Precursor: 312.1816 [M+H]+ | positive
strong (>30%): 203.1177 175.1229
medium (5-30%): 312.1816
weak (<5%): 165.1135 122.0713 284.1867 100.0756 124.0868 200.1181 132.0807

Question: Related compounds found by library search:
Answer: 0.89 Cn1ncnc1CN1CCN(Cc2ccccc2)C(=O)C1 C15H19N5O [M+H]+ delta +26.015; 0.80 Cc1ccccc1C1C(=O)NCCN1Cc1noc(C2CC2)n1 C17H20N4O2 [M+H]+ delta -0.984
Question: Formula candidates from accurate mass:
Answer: C17H29NS2 (+0.6 ppm), C17H21N5O (-0.9 ppm), C9H23ClFN9 (-1.8 ppm); 10 CHNOPSFCl formulas within 5 ppm
Question: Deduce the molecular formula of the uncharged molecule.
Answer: C17H21N5O
Question: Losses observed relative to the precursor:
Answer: CO (carbon monoxide) to 284.1867
Question: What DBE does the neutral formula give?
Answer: 10
Question: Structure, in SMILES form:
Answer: O=C1CN(Cc2nnc3n2CCC3)CCN1Cc1ccccc1
Question: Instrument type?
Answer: Orbitrap ID-X
Question: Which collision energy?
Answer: 30% (normalized)
